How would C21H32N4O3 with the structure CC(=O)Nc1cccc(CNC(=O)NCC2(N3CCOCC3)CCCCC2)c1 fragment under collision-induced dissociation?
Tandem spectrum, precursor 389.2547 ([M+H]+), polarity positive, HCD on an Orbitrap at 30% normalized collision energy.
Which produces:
112.1117 100 C7H14N+
191.0815 74 C10H11N2O2+
148.0756 65 C9H10NO+
165.1021 60 C9H13N2O+
149.0707 48 C8H9N2O+
302.1875 41 C17H24N3O2+
208.1082 39 C10H14N3O2+
88.0753 27 C4H10NO+
